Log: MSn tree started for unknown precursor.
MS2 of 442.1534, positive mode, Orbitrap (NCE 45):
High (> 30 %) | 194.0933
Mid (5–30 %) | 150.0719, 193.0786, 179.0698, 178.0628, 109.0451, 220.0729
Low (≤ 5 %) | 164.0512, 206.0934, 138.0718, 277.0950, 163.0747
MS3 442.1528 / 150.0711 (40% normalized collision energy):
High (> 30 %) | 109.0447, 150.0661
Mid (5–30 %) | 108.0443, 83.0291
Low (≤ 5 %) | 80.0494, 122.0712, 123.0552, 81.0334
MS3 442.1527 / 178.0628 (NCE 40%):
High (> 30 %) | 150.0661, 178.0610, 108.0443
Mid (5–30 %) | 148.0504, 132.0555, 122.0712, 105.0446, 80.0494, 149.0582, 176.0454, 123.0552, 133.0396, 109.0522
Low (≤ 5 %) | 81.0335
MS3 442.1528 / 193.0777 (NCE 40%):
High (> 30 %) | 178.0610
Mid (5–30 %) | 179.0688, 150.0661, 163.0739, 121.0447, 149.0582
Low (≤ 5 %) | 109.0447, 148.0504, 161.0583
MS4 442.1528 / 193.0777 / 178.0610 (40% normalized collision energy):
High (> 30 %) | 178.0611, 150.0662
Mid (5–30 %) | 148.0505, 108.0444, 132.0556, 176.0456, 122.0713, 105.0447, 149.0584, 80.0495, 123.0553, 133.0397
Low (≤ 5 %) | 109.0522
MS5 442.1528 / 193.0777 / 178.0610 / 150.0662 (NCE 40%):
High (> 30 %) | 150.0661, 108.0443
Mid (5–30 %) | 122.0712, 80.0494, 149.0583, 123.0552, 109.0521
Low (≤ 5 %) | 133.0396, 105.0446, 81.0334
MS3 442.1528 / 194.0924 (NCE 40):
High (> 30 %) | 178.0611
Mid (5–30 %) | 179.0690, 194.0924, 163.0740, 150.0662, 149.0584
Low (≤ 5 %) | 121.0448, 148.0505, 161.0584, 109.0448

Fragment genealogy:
C21H21FN5O5+, minus C12H12N4O5 gives C9H9FN+
C21H21FN5O5+, minus C11H11N3O4 gives C10H10FN2O+
C21H21FN5O5+, minus C12H9FN2O3 gives C9H12N3O2+
ADDUCT: [M+H]+
FORMULA: C21H20FN5O5
SMILES: COc1cc2nc(NC(=O)CN3C(=O)NC(C)(c4ccc(F)cc4)C3=O)[nH]c2cc1OC
